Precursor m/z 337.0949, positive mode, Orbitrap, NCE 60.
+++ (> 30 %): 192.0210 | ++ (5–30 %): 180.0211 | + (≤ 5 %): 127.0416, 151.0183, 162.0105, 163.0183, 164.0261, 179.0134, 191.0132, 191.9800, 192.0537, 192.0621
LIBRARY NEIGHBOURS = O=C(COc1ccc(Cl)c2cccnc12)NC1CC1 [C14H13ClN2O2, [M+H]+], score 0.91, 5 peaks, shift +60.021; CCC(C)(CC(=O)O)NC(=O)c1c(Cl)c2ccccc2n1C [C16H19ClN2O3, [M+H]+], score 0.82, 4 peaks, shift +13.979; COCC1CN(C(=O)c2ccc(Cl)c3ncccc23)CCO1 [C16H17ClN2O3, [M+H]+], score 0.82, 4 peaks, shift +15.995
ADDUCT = [M+H]+
FORMULA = C16H17ClN2O4
SMILES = O=C(O)CCCCNC(=O)COc1ccc(Cl)c2cccnc12
